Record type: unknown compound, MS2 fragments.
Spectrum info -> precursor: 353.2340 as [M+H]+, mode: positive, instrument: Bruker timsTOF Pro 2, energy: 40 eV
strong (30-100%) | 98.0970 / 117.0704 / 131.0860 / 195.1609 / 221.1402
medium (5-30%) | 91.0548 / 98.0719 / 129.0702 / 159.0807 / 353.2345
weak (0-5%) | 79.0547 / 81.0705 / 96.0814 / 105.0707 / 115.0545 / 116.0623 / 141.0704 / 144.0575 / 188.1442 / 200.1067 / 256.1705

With [M+H]+ as the ion type, we get M = 353.2340 - 1.0073 = 352.2267.
Tolerance 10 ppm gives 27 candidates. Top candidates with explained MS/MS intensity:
C21H28N4O +1.2 ppm, 100%
C18H29FN4O2 -2.1 ppm, 97%
C16H28F4N4 +4.9 ppm, 62%
C14H25FN10 +5.5 ppm, 80%
C18H32N4OS -8.4 ppm, 97%
Equal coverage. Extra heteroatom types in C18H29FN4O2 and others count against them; C21H28N4O stands (+1.2 ppm, RDBE 10).
Product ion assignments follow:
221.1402 C11H17N4O+, loss of C10H12
195.1609 C10H19N4+, loss of C11H10O
131.0860 C10H11+, loss of C11H18N4O
117.0704 C9H9+, loss of C12H20N4O
98.0970 C6H12N+, loss of C15H17N3O
98.0719 C4H8N3+, loss of C17H21NO
91.0548 C7H7+, loss of C14H22N4O; benzyl/tropylium
Taken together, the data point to Cc1nc(C)n(CC2CCCN(C(=O)CC3CC3c3ccccc3)C2)n1 (C21H28N4O).
